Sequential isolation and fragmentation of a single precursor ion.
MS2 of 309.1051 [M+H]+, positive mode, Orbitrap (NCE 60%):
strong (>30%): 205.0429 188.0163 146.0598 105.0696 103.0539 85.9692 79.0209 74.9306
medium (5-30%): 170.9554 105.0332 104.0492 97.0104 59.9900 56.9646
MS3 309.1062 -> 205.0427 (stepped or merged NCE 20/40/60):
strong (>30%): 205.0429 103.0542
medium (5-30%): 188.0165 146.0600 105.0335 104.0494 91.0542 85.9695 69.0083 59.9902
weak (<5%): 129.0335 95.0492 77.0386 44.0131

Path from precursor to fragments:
C18H17N2OS+ -(C8H8)-> C10H9N2OS+
1. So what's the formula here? C18H16N2OS
2. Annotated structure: CC(Sc1nc(=O)cc(-c2ccccc2)[nH]1)c1ccccc1
